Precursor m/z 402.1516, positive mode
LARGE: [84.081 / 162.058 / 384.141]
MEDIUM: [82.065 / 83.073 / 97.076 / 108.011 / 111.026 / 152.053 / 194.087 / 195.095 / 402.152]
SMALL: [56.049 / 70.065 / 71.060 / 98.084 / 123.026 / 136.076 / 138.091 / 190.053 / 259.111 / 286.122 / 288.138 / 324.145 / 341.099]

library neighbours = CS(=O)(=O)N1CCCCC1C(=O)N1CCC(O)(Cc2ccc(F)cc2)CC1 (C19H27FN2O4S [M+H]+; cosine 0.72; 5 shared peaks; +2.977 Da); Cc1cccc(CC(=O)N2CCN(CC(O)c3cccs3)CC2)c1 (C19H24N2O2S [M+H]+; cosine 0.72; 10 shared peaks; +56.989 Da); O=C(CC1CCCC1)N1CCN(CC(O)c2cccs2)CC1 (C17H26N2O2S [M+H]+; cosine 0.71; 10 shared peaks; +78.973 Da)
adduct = [M+H]+
formula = C17H27N3O4S2
smiles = CS(=O)(=O)N1CCC(C(=O)N2CCN(CC(O)c3cccs3)CC2)CC1
instrument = Orbitrap ID-X
collision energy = stepped or merged NCE 20/30/60
